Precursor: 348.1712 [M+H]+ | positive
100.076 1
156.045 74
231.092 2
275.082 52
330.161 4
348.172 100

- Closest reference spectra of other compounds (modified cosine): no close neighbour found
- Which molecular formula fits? C21H21N3O2
- For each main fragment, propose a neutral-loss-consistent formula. 330.161 C21H20N3O+, 275.082 C17H11N2O2+, 156.045 C10H6NO+
- Hydrogen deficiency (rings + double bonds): 13
- Candidate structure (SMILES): CCN(CC)C(=O)c1ccc(NC(=O)c2cccc3cccnc23)cc1
- MS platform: Bruker timsTOF Pro 2
- Which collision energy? 20 eV
- Collision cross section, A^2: 188.7
